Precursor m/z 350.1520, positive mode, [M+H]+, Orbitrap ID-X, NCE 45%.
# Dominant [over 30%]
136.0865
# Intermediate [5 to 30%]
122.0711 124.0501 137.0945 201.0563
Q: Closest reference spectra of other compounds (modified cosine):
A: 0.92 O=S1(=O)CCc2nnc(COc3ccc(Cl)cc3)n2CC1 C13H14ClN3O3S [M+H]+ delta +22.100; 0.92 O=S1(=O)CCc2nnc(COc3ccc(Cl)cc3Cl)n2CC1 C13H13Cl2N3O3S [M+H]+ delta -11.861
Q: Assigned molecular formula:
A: C17H23N3O3S
Q: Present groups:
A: sulfone; benzene ring
Q: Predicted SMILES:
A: Cc1ccc(C(C)C)c(OCc2nnc3n2CCS(=O)(=O)CC3)c1
